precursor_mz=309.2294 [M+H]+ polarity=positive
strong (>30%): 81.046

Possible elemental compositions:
C9H28N10S (+0.7 ppm), C14H33N2O3P (-2.5 ppm), C16H28N4O2 (+2.9 ppm), C15H32O6 (+7.3 ppm); 10 CHNOPSFCl formulas within 10 ppm
Formula:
C16H28N4O2
What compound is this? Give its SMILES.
CC(C)(C)n1cc(CN2CCN(CCCC(=O)O)CC2)cn1
Q: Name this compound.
4-{4-[(1-tert-butyl-1H-pyrazol-4-yl)methyl]piperazin-1-yl}butanoic acid
Instrument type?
Bruker timsTOF Pro 2
Collision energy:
60 eV
Collision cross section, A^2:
183.9
